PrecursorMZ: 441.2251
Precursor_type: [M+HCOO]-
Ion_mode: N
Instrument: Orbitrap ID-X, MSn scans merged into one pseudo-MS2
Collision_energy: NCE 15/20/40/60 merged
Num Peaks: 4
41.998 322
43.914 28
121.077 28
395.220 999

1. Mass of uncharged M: 396.2274
2. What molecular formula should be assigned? C21H28N6O2
3. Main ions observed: 395.220 C21H27N6O2-; 41.998 CNO-
4. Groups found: amide, pyridine, piperidine, pyrazole
5. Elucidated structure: NC(=O)c1cc(C2CCCN(C(=O)c3ccc(N4CCCCCC4)nc3)C2)[nH]n1
